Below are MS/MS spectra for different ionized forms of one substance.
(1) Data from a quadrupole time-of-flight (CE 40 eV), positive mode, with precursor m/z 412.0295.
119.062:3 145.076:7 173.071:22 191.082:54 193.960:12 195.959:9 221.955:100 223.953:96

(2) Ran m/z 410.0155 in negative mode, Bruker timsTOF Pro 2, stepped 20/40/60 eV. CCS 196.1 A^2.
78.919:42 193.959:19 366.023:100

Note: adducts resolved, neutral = 411.0222 from 412.0295 as [M+H]+, 411.0228 from 410.0155 as [M-H]-.
1. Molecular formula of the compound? C19H14BrN3O3
2. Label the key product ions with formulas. from the [M-H]- precursor, 366.023 C18H13BrN3O-, 193.959 C8H5BrN-, 78.919 Br-
3. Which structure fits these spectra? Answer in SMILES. Cc1cccn2c(=O)cc(COC(=O)c3cc4cc(Br)ccc4[nH]3)nc12
